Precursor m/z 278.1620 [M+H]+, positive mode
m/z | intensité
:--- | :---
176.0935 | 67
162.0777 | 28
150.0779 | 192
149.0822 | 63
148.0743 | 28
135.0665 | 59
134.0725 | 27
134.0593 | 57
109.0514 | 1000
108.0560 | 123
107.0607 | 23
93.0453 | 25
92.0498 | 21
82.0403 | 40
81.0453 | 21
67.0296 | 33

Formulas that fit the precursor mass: C11H24N3O3P (-2.9 ppm), C13H19N5O2 (+3.1 ppm), C12H24ClN3O2 (-3.5 ppm), C13H27NOS2 (+4.8 ppm); 9 CHNOPSFCl formulas within 10 ppm
State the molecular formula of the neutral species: C13H19N5O2
Output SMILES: COCCN(c1cc(C)nc2ncnn12)C1CCOC1
Which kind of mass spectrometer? Bruker timsTOF Pro 2
Collision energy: 60 eV
CCS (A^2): 161.9
